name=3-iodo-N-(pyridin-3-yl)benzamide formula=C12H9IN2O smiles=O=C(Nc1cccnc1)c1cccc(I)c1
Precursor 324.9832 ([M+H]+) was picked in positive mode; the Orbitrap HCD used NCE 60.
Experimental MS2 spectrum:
68.0495  64, 76.0309  51, 94.0415  100, 95.0606  114, 96.0446  999, 104.0259  74, 121.0400  191, 169.0769  103, 170.0847  32, 197.0718  73, 198.0797  420, 202.9367  21, 220.9471  211, 324.9854  55
